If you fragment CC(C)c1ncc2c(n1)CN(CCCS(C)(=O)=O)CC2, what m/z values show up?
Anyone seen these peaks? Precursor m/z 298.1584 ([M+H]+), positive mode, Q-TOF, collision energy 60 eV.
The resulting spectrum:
147.0926 ... 39% "C9H11N2+" | 160.0877 ... 26% "C9H10N3+" | 161.1081 ... 65% "C10H13N2+" | 162.1066 ... 47% | 174.1036 ... 32% "C10H12N3+" | 175.1108 ... 26% | 176.1191 ... 72% "C10H14N3+" | 190.1347 ... 100% "C11H16N3+"
Ion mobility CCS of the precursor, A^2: 173.0
